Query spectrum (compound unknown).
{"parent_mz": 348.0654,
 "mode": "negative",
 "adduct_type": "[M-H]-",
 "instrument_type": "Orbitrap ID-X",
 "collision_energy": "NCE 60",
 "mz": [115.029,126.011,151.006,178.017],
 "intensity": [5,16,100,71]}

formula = C18H12ClN5O
rdbe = 15
smiles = O=C(Nc1cccc2ncccc12)c1ncn(-c2ccc(Cl)cc2)n1
